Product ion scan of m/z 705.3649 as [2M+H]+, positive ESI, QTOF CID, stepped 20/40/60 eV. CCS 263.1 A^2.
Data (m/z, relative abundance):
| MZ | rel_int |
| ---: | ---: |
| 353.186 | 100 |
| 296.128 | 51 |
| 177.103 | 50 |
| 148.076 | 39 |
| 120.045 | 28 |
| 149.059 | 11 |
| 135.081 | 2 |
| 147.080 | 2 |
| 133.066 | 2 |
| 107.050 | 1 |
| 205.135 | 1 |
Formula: C21H24N2O3
Smiles: CCOc1ccccc1CCC(=O)Nc1cccc(C(=O)NC2CC2)c1
